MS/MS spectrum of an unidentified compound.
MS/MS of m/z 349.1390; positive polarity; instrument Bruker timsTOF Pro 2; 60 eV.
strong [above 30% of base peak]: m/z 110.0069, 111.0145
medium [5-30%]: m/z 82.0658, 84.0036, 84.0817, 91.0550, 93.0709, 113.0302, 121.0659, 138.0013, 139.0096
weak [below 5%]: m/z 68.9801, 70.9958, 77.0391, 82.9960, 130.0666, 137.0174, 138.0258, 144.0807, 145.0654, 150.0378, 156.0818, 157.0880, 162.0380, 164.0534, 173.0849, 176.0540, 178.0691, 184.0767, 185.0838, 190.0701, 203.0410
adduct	[M+H]+
formula	C18H21FN2O2S
smiles	Cc1ccc(OCc2nc(CC(=O)NCC3(CF)CC3)cs2)cc1
